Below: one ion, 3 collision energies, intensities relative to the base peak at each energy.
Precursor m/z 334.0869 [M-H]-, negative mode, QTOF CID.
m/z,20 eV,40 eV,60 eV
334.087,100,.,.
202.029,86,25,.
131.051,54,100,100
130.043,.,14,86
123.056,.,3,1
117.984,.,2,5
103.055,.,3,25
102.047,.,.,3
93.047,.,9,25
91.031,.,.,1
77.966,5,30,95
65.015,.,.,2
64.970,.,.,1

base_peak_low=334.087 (C15H16N3O4S-); base_peak_high=131.051 (C9H7O-)
Which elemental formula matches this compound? C15H17N3O4S. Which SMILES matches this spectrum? O=S(=O)(NC1CCc2c(O)cccc21)c1cnn2c1OCCC2.
